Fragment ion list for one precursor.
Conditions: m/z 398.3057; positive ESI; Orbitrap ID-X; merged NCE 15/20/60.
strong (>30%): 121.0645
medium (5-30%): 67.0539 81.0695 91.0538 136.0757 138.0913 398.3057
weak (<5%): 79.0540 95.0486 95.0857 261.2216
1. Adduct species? [M+H]+
2. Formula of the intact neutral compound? C26H39NO2
3. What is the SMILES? CCC=CCC=CCC=CCCCCCCCC(=O)NCc1cccc(OC)c1
4. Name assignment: FZ9FWW7N2Q
